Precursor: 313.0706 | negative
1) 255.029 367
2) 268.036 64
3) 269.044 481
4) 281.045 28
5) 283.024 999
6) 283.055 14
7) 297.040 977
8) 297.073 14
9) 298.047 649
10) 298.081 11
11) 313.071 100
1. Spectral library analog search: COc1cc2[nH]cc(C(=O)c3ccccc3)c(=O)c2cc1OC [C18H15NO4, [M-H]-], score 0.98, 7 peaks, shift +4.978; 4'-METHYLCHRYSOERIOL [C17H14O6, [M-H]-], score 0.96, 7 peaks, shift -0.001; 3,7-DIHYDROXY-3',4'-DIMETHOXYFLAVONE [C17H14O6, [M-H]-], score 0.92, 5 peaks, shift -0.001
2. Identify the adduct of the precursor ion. [M-H]-
3. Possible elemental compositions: C9H17F2N4O2PS (+0.3 ppm), C17H14O6 (-3.7 ppm), C21H14OS (+4.3 ppm); 36 CHNOPSFCl formulas within 5 ppm
4. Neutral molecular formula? C17H14O6
5. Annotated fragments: 298.047 C16H10O6-; 297.040 C16H9O6-; 283.024 C15H7O6-
6. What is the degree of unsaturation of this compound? 11
7. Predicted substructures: phenol, methoxy, benzene ring
8. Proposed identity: Velutin
9. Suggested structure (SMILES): COc1cc(O)c2c(=O)cc(-c3ccc(O)c(OC)c3)oc2c1
10. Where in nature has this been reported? Lethedon tannensis, Artemisia gmelinii, Vernonanthura nudiflora, among others
11. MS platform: Orbitrap ID-X
12. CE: NCE 45
